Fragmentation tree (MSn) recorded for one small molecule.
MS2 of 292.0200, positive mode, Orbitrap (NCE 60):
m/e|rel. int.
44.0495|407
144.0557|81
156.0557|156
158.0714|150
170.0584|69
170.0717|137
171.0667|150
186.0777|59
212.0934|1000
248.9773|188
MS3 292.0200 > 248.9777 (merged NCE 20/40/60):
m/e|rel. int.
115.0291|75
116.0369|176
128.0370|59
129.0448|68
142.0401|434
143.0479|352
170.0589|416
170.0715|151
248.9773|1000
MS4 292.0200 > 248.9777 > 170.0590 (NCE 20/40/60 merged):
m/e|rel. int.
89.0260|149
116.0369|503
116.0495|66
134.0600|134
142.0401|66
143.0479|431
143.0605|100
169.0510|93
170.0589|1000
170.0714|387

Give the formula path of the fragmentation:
C11H11BrN5+ -(C2H5N)-> C9H6BrN4+ -(Br)-> C9H6N4+
{"adduct": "[M+H]+", "formula": "C11H10BrN5", "class": "Organoheterocyclic compounds > Diazanaphthalenes > Benzodiazines", "smiles": "Brc1c(NC2=NCCN2)ccc2nccnc12", "name": "brimonidine"}
